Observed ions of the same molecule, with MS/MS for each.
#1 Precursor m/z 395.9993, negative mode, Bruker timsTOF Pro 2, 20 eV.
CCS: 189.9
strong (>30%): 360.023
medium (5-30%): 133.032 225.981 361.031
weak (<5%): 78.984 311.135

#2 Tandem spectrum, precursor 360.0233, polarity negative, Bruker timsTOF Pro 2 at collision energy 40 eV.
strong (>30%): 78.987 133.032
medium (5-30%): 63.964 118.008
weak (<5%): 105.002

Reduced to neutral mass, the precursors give 361.0299 from 395.9993 as [M+Cl]-, 361.0306 from 360.0233 as [M-H]-.
formula	C15H17Cl2NO3S
fragments	from the [M+Cl]- precursor, 361.031 C15H17Cl2NO3S-; 360.023 C15H16Cl2NO3S-; 225.981 C10H6Cl2NO-; 133.032 C5H9O2S-
smiles	CS(=O)(=O)C1(C(=O)NC2CC2c2ccc(Cl)cc2Cl)CCC1
